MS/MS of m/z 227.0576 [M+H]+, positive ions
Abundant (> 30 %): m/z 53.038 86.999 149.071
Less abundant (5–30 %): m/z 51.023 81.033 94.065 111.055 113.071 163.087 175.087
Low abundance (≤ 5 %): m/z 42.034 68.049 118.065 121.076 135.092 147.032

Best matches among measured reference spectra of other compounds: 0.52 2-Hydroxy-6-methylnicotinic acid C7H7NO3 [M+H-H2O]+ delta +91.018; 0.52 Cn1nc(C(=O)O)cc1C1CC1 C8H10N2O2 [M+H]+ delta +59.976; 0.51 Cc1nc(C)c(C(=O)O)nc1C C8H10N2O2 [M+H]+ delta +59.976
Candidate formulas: C6H9F3N4S (+1.4 ppm), C9H11N2O3P (-1.8 ppm), C8H15FO2S2 (+2.5 ppm), C10H11ClN2O2 (-2.6 ppm), C7H14O6S (-3.5 ppm); 8 CHNOPSFCl formulas within 5 ppm
What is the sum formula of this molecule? C10H11ClN2O2
Q: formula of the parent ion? C10H12ClN2O2+
Assign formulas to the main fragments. 175.087 C10H11N2O+; 163.087 C9H11N2O+; 149.071 C8H9N2O+
Structure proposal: Cc1c(C)n2c(CCl)c(C)c(=O)n2c1=O
What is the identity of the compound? Monochlorobimane
Which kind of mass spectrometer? Orbitrap ID-X
Collision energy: NCE 60%
